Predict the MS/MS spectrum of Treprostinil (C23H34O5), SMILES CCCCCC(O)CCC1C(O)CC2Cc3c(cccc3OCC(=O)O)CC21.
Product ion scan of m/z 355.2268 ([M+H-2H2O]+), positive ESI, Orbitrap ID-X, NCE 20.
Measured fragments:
Large, over 30%: 203.0709 [C12H11O3+] 243.1024 [C15H15O3+] 95.0855 [C7H11+] 215.0707 [C13H11O3+] 355.2295 [C23H31O3+] 191.0701 [C11H11O3+] 217.0865 [C13H13O3+]
